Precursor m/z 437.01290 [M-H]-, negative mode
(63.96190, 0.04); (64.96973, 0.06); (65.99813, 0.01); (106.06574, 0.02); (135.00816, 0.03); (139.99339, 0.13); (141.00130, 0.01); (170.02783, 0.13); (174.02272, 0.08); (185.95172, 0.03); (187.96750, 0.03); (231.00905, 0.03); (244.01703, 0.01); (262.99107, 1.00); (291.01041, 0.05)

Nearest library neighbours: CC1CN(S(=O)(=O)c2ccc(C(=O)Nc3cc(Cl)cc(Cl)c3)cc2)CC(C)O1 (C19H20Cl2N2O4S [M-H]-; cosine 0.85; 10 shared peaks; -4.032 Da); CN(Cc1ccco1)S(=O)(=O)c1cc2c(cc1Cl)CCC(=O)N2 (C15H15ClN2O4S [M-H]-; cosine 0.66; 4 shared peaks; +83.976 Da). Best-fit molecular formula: C19H16Cl2N2O4S. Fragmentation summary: 174.02272 C6H8NO3S-, 170.02783 C7H8NO2S-, 64.96973 HO2S-. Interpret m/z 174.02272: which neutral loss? C13H7Cl2NO. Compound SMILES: CN(Cc1ccco1)S(=O)(=O)c1ccc(C(=O)Nc2cc(Cl)ccc2Cl)cc1. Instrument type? Orbitrap ID-X. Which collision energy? NCE 60%.
